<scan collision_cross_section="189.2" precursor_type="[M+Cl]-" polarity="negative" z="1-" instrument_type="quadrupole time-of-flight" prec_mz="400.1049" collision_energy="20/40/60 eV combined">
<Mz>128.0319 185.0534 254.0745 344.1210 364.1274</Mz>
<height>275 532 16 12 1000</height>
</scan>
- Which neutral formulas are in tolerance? C18H18F3N3O2 (+1.1 ppm), C13H21F2N5O3S (+6.0 ppm), C16H20FN5O2S (+9.1 ppm); 86 CHNOPSFCl formulas within 10 ppm
- Formula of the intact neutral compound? C18H18F3N3O2
- Main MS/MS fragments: 364.1274 C18H17F3N3O2-, 185.0534 C8H7F2N2O-, 128.0319 C6H4F2N-
- What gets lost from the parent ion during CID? ClH (hydrogen chloride) to 364.1274
- Index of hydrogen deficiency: 10
- Suggested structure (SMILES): CN(CC(=O)NCC(=O)Nc1ccc(F)c(F)c1)Cc1ccccc1F
- Annotated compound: N-{[(3,4-difluorophenyl)carbamoyl]methyl}-2-{[(2-fluorophenyl)methyl](methyl)amino}acetamide
